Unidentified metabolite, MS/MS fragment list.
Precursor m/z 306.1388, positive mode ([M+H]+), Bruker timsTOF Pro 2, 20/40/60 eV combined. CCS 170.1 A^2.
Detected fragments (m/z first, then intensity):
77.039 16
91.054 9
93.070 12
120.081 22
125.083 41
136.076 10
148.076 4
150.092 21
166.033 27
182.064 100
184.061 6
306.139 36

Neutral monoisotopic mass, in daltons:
305.1310
Calculated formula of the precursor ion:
C14H20N5OS+
Peak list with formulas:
182.064 C9H12NOS+, 166.033 C8H8NOS+, 150.092 C9H12NO+, 125.083 C5H9N4+, 120.081 C8H10N+
Fragment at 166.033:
C8H8NOS+
Which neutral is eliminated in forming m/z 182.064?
C5H8N4
Which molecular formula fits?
C14H19N5OS
Note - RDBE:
8
Functional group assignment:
methoxy; aniline nitrogen; thioether; pyridine
Structure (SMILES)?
C=CCn1c(N)nnc1SCc1ncc(C)c(OC)c1C
